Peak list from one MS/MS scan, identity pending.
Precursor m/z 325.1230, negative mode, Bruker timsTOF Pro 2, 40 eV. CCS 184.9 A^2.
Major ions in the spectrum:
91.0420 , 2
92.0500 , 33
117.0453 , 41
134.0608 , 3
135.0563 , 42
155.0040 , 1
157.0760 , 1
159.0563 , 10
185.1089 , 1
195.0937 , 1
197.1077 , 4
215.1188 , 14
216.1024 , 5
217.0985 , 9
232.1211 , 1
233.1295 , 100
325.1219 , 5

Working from [M-H]-: M = 325.1230 + 1.0073 = 326.1303 Da.
Candidates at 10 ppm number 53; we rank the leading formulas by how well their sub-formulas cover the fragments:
C13H16F2N6O2 0.0 ppm, 100%
C15H22N2O4S +0.8 ppm, 100%
C14H20FN4O2P -1.6 ppm, 100%
C13H19FN6OS -6.8 ppm, 100%
Same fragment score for C15H22N2O4S and C13H16F2N6O2; reported formula C15H22N2O4S (error +0.8 ppm, RDBE 6).
MS2 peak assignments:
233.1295 C13H17N2O2-, loss of C2H4O2S
217.0985 C12H13N2O2-, loss of C3H8O2S
216.1024 C13H14NO2-, loss of C2H7NO2S
215.1188 C13H15N2O-, loss of C2H6O3S
197.1077 C13H13N2-, loss of C2H8O4S
159.0563 C9H7N2O-, loss of C6H14O3S
135.0563 C7H7N2O-, loss of C8H14O3S
117.0453 C7H5N2-, loss of C8H16O4S
92.0500 C6H6N-, loss of C9H15NO4S
Each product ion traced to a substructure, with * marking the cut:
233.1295 *Nc1ccccc1C(=O)NC(C)C1CCCO1
217.0985 *Nc1ccccc1C(=O)NC(*)C1CCCO1
216.1024 *c1ccccc1C(=O)NC(C)C1CCCO1
159.0563 *Nc1ccccc1C(=O)NC(*)C
Result: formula C15H22N2O4S, SMILES CCS(=O)(=O)Nc1ccccc1C(=O)NC(C)C1CCCO1
